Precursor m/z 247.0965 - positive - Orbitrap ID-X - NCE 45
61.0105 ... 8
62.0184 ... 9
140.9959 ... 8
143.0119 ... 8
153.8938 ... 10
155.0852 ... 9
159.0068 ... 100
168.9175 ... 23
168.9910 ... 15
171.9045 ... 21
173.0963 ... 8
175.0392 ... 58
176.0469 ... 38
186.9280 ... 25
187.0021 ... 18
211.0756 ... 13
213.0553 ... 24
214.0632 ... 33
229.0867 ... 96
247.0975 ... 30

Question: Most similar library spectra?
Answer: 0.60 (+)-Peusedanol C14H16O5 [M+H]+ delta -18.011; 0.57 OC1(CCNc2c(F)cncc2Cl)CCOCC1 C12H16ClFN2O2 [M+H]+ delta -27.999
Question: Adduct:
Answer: [M+H]+
Question: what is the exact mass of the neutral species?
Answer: 246.0892
Question: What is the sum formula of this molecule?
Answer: C14H14O4
Question: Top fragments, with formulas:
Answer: 229.0867 C14H13O3+, 214.0632 C13H10O3+, 213.0553 C13H9O3+, 211.0756 C14H11O2+, 176.0469 C10H8O3+, 175.0392 C10H7O3+, 173.0963 C12H13O+
Question: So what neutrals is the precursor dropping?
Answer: H2O (water) to 229.0867; H4O2 (two waters) to 211.0756
Question: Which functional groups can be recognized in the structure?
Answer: alcohol; benzene ring
Question: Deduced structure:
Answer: CC1(C)Oc2cc3oc(=O)ccc3cc2CC1O
Question: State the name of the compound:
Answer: Decursinol
Question: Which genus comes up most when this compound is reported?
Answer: Angelica
